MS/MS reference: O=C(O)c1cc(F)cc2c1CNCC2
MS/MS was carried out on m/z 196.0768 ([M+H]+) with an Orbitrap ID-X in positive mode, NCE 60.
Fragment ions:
- > 30 %: 109.0445 [C7H6F+]; 115.0539 [C9H7+]; 117.0570 [C8H7N+]; 133.0446 [C9H6F+]
- 5–30 %: 86.0033; 103.0539 [C8H7+]; 105.0696 [C8H9+]; 123.0601 [C8H8F+]; 130.0649 [C9H8N+]; 135.0476 [C8H6FN+]; 135.0602 [C9H8F+]; 136.0555 [C8H7FN+]; 151.0552 [C9H8FO+]; 151.0789 [C9H10FN+]; 161.0394 [C10H6FO+]; 178.0662 [C10H9FNO+]
